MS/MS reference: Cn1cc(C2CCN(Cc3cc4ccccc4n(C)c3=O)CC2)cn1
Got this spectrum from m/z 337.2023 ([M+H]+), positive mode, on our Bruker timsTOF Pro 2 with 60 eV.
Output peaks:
MAJOR (above 30% of base peak): 144.081 [C10H10N+] | MODERATE (5-30%): 103.055	115.055	128.051 [C9H6N+]	143.074 [C10H9N+]	172.076 [C11H10NO+] | MINOR (below 5%): 77.039 [C6H5+]	117.067
